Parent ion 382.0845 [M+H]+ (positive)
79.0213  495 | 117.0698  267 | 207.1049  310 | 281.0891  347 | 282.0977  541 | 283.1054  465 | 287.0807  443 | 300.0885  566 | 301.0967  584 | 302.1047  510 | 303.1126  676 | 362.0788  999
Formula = C17H14F3N3O2S
Class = Pyrazoles
Smiles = Cc1ccc(-c2cc(C(F)(F)F)nn2-c2ccc(S(N)(=O)=O)cc2)cc1
Name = celecoxib
Instrument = Orbitrap ID-X
Collision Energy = 45% (normalized)
